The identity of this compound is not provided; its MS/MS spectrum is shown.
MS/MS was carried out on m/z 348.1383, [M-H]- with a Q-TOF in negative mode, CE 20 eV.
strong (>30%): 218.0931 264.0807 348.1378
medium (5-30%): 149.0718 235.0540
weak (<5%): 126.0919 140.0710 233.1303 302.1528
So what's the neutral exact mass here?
349.1460
What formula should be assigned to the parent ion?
C17H22N3O3S-
Assign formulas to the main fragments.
264.0807 C12H14N3O2S-; 235.0540 C11H11N2O2S-; 218.0931 C11H12N3O2-; 149.0718 C8H9N2O-; 126.0919 C7H12NO-
Determine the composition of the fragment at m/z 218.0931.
C11H12N3O2-
Loss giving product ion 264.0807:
C5H8O
Molecular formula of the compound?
C17H23N3O3S
Count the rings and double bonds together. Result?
8
Detected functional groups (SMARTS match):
amide, thioether, benzene ring
Compound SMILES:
O=C(Nc1ccc(C(=O)NC)cc1)C1CSCN1C(=O)C(C)CC
Which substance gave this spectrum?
3-(2-methylbutanoyl)-N-[4-(methylcarbamoyl)phenyl]-1,3-thiazolidine-4-carboxamide
